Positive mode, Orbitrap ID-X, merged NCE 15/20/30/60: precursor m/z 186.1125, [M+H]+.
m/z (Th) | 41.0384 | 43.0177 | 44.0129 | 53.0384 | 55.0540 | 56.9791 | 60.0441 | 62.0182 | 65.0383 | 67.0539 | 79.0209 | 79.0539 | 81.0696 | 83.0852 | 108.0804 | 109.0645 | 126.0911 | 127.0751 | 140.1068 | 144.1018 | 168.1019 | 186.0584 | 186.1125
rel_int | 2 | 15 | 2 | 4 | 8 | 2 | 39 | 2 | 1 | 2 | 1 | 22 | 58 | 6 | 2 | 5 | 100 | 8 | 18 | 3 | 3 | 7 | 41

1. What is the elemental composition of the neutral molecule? C9H15NO3
2. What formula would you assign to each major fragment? 140.1068 C8H14NO+; 127.0751 C7H11O2+; 126.0911 C7H12NO+; 81.0696 C6H9+; 79.0539 C6H7+; 60.0441 C2H6NO+; 55.0540 C4H7+; 43.0177 C2H3O+
3. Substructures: carboxylic acid; amide
4. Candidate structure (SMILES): CC(=O)NC1CCC(C(=O)O)CC1
